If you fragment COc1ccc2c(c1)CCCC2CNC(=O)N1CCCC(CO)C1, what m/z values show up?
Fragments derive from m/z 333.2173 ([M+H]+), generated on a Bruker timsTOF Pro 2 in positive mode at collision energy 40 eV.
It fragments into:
70.065	5,
79.055	4,
81.070	10,
88.040	16,
98.097	46,
116.108	100,
121.065	6,
142.087	11,
146.073	6,
147.081	8,
160.089	11,
175.113	79
Collision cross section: 175.3
